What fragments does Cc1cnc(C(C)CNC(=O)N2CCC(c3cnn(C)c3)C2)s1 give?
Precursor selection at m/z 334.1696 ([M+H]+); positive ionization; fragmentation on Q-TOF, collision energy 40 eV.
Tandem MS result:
TALL [30-100%]: 140.0535 [C7H10NS+], 183.0592 [C8H11N2OS+]
MEDIUM [5-30%]: 112.0222 [C5H6NS+], 123.0923 [C7H11N2+], 127.0456 [C6H9NS+], 135.0922 [C8H11N2+], 152.1187 [C8H14N3+]
SHORT [0-5%]: 73.0113, 126.0378 [C6H8NS+]
Collision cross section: 183.0
